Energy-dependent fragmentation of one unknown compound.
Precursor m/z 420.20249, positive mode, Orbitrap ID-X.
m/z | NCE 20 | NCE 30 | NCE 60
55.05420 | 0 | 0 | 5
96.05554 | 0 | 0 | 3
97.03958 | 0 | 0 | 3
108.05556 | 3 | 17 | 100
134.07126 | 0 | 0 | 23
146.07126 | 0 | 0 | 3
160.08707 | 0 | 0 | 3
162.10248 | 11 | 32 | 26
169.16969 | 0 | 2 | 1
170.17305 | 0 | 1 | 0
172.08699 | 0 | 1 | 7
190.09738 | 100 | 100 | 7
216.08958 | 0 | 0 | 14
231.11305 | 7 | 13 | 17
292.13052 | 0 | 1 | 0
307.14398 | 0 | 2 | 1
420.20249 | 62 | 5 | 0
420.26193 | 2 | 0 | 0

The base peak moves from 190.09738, C10H12N3O+, at the lowest energy to 108.05556, C5H6N3+, at the highest.
{"adduct": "[M+H]+", "fragments": "231.11305 C13H15N2O2+, 216.08958 C12H12N2O2+, 190.09738 C10H12N3O+, 162.10248 C9H12N3+, 134.07126 C7H8N3+, 108.05556 C5H6N3+", "formula": "C23H25N5O3", "smiles": "COc1cc(OC)cc(-c2cccc(NC(=O)C3CCN(c4cnccn4)CC3)n2)c1"}
